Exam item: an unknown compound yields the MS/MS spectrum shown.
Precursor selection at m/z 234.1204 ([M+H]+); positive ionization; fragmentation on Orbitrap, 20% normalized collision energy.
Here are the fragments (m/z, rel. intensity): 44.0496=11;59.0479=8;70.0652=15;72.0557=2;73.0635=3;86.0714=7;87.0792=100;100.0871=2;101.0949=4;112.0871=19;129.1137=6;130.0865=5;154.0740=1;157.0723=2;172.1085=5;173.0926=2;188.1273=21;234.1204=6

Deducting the [M+H]+ adduct from the precursor gives 234.1204 - 1.0073 = 233.1131 Da.
Formula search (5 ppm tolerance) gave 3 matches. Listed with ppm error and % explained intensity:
C8H11N9 -2.7 ppm, 80%
C7H15N5O4 +3.1 ppm, 100%
C10H14F3N3 -3.7 ppm, 80%
Note: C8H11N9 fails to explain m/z 188.1273, but C7H15N5O4 accounts for it as C7H16N4O2+.
Fragment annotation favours C7H15N5O4, with a +3.1 ppm error and RDBE of 3.
Taking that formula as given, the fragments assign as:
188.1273 C7H16N4O2+, loss of a nitro radical (NO2)
130.0865 C6H12NO2+, loss of CH4N4O2
129.1137 C5H13N4+, loss of C2H3NO4
112.0871 C5H10N3+, loss of C2H6N2O4
87.0792 C3H9N3+, loss of C4H7N2O4
86.0714 C3H8N3+, loss of C4H8N2O4
70.0652 C4H8N+, loss of C3H8N4O4
59.0479 CH5N3+, loss of C6H11N2O4
44.0496 C2H6N+, loss of C5H10N4O4
Portions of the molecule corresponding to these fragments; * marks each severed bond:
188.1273 *NC(N)=NCCCC(N)C(=O)OC
130.0865 *CCCC(N)C(=O)OC
129.1137 *NC(N)=NCCCC(*)N
112.0871 *C(N)=NCCCC(*)N
Assigned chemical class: Carboxylic acids and derivatives / Amino acids, peptides, and analogues
The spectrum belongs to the C7H15N5O4 compound O(C)C(=O)C(N)CCCN=C(N)N[N+](=O)[O-].
The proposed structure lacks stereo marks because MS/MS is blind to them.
